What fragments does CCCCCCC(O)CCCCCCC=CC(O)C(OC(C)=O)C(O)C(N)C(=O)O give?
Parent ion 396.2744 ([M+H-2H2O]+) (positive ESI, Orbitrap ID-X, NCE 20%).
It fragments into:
336.2532 [1.00]
301.2162 [0.64]
146.0445 [0.55]
318.2429 [0.53]
60.0441 [0.52]
290.2477 [0.50]
102.0546 [0.48]
257.2261 [0.45]
